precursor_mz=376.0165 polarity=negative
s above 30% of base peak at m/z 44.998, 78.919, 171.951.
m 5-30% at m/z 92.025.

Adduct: [M+HCOO]-
Formula: C12H10BrN7
Smiles: Brc1cnc(NCc2cn(-c3ccncc3)nn2)nc1
Instrument: Orbitrap ID-X, MSn scans merged into one pseudo-MS2
Collision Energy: stepped or merged NCE 15/20/40/60
